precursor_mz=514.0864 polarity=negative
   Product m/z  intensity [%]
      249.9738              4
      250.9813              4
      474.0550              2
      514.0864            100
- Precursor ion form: [M-H]-
- So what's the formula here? C26H22BrN5O2
- Fragment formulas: 250.9813 C10H8BrN2O-
- Predicted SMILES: Brc1cc2[nH]c(C)nc(=O)c2cc1CN(CC#C)c1ccc(C(=O)NCc2cccnc2)cc1
- Which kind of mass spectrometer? Orbitrap ID-X
- CE: 20% (normalized)
